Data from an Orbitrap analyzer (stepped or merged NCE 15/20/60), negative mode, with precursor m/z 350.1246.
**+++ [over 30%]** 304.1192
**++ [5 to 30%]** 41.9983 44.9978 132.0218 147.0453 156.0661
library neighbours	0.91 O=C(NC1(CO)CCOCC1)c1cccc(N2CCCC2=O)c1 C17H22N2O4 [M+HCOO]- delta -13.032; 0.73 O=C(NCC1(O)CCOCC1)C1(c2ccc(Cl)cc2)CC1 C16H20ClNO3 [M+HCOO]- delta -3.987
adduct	[M+HCOO]-
neutral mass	305.1263
formula	C16H19NO5
fragments	304.1192 C16H18NO5-; 156.0661 C7H10NO3-; 147.0453 C9H7O2-; 132.0218 C8H4O2-; 41.9983 CNO-
smiles	COc1cccc2cc(C(=O)NCC3(O)CCOCC3)oc12
